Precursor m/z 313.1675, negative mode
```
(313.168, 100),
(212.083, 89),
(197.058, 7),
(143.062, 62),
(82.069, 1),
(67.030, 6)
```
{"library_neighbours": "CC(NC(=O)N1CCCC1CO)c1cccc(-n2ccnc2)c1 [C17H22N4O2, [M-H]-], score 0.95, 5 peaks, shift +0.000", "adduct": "[M-H]-", "formula": "C17H22N4O2", "groups": "alcohol; urea; benzene ring; pyrrolidine; pyrazole", "smiles": "CC(NC(=O)N1CCCC1CO)c1cccc(-n2cccn2)c1", "instrument": "Bruker timsTOF Pro 2", "collision_energy": "20/40/60 eV combined", "ccs": "178.7"}
